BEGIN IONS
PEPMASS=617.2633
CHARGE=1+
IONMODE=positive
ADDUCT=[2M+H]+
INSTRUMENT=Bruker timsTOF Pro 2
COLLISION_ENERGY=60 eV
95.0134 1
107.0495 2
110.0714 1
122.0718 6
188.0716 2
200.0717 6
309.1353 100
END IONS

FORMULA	C17H16N4O2
GROUPS	amide; benzene ring; furan
SMILES	O=C(Nc1ccc(Cc2nnc3n2CCC3)cc1)c1ccco1
NAME	N-[4-({5H,6H,7H-pyrrolo[2,1-c][1,2,4]triazol-3-yl}methyl)phenyl]furan-2-carboxamide
